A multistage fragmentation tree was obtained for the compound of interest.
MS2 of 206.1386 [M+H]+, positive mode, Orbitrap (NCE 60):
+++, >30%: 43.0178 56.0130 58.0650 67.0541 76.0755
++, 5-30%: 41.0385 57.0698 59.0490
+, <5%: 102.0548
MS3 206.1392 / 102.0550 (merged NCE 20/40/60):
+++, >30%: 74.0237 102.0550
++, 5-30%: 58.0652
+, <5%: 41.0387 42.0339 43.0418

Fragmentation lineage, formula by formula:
C9H20NO4+, minus C5H12O2 gives C4H8NO2+
Formula	C9H19NO4
Class	Fatty amides
Smiles	CC(C)(CO)C(O)C(=O)NCCCO
